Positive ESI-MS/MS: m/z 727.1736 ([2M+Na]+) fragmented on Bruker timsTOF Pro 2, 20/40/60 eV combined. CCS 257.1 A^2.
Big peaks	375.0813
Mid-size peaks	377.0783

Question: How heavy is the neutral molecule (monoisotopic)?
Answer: 352.0915
Question: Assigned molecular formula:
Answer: C16H20N2O3S2
